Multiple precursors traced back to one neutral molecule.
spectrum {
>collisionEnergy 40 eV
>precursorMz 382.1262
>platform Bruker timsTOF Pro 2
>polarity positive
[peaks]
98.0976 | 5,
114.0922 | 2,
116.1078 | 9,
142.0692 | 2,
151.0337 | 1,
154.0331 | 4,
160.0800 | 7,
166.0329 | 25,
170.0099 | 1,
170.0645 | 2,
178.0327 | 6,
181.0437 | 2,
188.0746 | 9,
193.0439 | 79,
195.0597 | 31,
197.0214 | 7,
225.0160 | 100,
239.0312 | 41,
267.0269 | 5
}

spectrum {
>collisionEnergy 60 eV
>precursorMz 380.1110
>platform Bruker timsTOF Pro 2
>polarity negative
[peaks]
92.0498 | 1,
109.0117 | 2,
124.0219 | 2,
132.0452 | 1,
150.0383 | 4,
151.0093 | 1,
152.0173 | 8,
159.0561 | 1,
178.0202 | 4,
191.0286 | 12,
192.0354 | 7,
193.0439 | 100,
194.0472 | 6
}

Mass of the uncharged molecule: 381.1189 from 382.1262 as [M+H]+; 381.1183 from 380.1110 as [M-H]-.
formula: C17H23N3O3S2
fragments: from the [M-H]- precursor, 193.0439 C9H9N2OS-, 192.0354 C9H8N2OS-, 191.0286 C9H7N2OS-, 178.0202 C8H6N2OS-, 152.0173 C7H6NOS-
smiles: Cc1sc2nc(CSCC(=O)N3CC(C)OC(C)C3)[nH]c(=O)c2c1C
